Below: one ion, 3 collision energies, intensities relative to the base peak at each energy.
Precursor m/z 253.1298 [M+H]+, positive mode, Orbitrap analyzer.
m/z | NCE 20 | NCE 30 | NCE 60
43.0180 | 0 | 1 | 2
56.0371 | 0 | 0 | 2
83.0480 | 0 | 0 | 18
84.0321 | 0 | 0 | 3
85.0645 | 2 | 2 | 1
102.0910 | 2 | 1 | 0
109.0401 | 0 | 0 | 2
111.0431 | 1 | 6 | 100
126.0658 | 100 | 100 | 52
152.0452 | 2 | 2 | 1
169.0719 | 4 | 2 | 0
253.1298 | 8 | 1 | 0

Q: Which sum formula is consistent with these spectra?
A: C11H16N4O3
Q: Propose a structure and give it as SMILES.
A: COc1cncnc1NC(=O)NC1(C)CCOC1
